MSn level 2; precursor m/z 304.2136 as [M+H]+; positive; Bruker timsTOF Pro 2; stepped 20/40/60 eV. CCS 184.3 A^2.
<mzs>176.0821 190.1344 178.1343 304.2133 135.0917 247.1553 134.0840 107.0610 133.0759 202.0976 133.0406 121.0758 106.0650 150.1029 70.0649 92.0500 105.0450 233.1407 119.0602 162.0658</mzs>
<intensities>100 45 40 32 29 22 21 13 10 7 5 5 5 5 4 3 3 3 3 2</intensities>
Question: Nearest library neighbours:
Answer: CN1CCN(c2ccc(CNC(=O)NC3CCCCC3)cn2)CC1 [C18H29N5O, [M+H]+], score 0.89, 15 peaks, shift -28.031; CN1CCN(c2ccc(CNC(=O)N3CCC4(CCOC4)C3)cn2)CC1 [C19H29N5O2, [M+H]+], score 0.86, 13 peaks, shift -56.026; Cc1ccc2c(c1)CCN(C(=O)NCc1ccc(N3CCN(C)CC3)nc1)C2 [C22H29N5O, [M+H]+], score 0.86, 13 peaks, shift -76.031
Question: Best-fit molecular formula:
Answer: C16H25N5O
Question: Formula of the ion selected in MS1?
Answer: C16H26N5O+
Question: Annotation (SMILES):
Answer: CN1CCN(c2ccc(CNC(=O)NCC3CC3)cn2)CC1
